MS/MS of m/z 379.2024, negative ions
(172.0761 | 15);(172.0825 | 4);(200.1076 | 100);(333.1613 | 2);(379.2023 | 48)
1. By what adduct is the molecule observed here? [M-H]-
2. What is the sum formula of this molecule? C23H28N2O3
3. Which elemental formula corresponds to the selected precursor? C23H27N2O3-
4. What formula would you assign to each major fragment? 200.1076 C13H14NO-; 172.0761 C11H10NO-
5. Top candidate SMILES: CCOC(=O)C1CCN(C(C(=O)Nc2ccc(C)cc2)c2ccccc2)CC1
6. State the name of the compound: ethyl 1-{[(4-methylphenyl)carbamoyl](phenyl)methyl}piperidine-4-carboxylate
7. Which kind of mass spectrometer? Bruker timsTOF Pro 2
8. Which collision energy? 20/40/60 eV combined
9. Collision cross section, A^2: 207.2
